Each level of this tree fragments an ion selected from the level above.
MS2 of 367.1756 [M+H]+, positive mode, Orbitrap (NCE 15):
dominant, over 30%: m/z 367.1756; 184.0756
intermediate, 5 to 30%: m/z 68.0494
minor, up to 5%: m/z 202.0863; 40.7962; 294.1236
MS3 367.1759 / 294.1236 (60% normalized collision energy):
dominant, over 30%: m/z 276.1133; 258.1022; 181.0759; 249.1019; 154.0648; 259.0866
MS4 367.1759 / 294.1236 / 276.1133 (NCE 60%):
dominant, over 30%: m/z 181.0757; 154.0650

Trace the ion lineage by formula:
C20H23N4O3+, minus C3H7NO gives C17H16N3O2+, minus H2O gives C17H14N3O+
From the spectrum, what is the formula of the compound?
C20H22N4O3
Inferred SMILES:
CCc1nnc(C2CC(O)CN2C(=O)c2cc3ccc(C)cc3nc2C)o1
